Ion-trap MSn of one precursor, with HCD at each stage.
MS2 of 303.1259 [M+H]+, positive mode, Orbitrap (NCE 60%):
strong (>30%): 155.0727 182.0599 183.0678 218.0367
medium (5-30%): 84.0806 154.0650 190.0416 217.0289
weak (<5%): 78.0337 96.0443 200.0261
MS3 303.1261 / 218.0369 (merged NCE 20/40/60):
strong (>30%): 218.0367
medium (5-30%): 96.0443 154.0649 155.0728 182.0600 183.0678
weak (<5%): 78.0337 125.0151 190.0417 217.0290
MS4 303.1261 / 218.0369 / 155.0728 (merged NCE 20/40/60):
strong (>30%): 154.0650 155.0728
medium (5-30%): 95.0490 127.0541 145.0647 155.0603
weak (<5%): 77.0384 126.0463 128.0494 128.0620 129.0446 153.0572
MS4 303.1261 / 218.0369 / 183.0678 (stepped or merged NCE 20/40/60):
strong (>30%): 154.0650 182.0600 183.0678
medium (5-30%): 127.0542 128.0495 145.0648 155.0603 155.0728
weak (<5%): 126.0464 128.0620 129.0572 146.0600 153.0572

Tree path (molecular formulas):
C17H20ClN2O+, minus C5H11N gives C12H9ClNO+, minus CClO gives C11H9N+
C17H20ClN2O+, minus C5H11N gives C12H9ClNO+, minus Cl gives C12H9NO+
Composition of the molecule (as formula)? C17H19ClN2O. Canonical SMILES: Clc1ccccc1Oc1ncccc1CN1CCCCC1. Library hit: 2-(2-chlorophenoxy)-3-(1-piperidinylmethyl)pyridine.
